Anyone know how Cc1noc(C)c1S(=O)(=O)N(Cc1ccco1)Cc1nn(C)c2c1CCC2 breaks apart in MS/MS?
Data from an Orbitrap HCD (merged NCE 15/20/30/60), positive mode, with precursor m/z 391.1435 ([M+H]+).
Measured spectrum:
mz Height assignment
53.0383 12 C4H5+
67.0539 5
81.0331 100 C5H5O+
94.0648 2 C6H8N+
135.0913 66 C8H11N2+
391.1428 3 C18H23N4O4S+
